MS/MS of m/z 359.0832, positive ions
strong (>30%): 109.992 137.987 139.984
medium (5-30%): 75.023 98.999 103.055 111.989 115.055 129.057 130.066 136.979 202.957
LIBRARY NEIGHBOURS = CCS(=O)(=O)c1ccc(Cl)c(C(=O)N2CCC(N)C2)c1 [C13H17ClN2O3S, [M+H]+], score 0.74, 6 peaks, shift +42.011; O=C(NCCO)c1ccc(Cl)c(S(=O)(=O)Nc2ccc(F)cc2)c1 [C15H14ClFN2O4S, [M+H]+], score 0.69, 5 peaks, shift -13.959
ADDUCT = [M+H]+
FORMULA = C15H19ClN2O4S
PRECURSOR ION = C15H20ClN2O4S+
FRAGMENTS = 202.957 C7H4ClO3S+, 136.979 C7H2ClO+, 75.023 C6H3+
SMILES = O=C(NCC1CCCO1)c1ccc(Cl)c(S(=O)(=O)NC2CC2)c1
NAME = 4-chloro-3-(cyclopropylsulfamoyl)-N-[(oxolan-2-yl)methyl]benzamide
INSTRUMENT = Bruker timsTOF Pro 2
COLLISION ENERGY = 60 eV
CCS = 186.1
